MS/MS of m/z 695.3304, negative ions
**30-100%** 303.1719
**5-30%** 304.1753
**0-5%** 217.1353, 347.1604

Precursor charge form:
[2M-H]-
State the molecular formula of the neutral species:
C18H24N2O5
Any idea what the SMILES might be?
COC(C)(C(=O)O)C(=O)N1CCC(NC(=O)c2ccccc2C)CC1
MS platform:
Bruker timsTOF Pro 2
CE:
40 eV
CCS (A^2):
256.3
